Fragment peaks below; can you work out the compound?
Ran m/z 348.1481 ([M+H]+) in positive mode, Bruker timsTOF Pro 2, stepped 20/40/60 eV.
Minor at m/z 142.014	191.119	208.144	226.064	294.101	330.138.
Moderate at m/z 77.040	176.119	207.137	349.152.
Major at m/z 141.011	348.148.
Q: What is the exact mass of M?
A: 347.1401
Q: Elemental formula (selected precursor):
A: C18H23ClN3O2+
Q: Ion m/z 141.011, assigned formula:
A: C7H6ClO+
Q: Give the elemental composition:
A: C18H22ClN3O2
Q: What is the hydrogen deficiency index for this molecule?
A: 9
Q: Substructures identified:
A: phenol, secondary amine, benzene ring, pyrazole, aryl chloride
Q: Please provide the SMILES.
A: Oc1cc(Cl)cc(CNC2CCOC2c2cnn(CC3CC3)c2)c1
